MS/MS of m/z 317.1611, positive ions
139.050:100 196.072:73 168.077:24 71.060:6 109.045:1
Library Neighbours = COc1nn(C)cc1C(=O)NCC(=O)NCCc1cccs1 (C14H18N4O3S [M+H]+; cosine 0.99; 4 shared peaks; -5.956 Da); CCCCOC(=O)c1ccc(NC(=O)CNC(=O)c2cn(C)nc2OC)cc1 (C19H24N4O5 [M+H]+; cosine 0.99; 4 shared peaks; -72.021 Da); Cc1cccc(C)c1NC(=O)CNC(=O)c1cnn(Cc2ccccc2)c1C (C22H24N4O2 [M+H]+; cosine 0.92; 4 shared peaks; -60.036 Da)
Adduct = [M+H]+
Neutral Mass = 316.1535
Formula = C16H20N4O3
Fragments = 196.072 C8H10N3O3+, 168.077 C7H10N3O2+, 139.050 C6H7N2O2+
Smiles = COc1nn(C)cc1C(=O)NCC(=O)Nc1cccc(C)c1C
Instrument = Orbitrap ID-X
Collision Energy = NCE 15/20/60 merged
